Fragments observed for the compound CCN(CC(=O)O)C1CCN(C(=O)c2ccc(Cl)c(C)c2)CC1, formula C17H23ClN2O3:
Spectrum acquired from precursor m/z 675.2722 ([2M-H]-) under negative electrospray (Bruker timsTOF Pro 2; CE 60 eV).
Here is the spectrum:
strong (>30%): 337.132 [C17H22ClN2O3-]
medium (5-30%): 125.016 [C7H6Cl-] 156.103 [C8H14NO2-] 293.142 [C16H22ClN2O-]
weak (<5%): 168.022 [C8H7ClNO-] 236.085 [C13H15ClNO-]
CCS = 256.0
